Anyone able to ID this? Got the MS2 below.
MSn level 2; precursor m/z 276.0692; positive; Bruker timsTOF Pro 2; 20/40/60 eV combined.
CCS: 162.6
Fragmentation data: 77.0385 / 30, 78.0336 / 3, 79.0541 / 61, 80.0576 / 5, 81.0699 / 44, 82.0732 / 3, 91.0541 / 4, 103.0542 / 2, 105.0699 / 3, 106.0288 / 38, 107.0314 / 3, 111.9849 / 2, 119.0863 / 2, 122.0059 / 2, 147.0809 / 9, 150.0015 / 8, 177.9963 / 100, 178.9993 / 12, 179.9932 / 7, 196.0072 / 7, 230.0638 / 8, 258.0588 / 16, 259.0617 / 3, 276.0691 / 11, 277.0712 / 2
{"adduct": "[M+H]+", "formula": "C14H13NO3S", "smiles": "O=C(OC1(C2CC2)CC1)c1csc(-c2ccco2)n1"}
